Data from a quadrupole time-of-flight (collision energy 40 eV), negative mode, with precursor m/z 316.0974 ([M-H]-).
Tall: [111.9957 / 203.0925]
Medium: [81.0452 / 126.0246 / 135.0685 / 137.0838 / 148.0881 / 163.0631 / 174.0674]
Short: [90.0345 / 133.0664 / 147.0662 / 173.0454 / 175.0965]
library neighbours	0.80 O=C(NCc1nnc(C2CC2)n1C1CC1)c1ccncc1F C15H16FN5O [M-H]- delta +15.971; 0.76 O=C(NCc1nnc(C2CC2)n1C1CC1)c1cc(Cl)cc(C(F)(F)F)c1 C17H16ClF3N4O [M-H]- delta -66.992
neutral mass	317.1043
formula	C15H16ClN5O
precursor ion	C15H15ClN5O-
groups	amide; pyridine; aryl chloride
smiles	O=C(NCc1nnc(C2CC2)n1C1CC1)c1ccncc1Cl
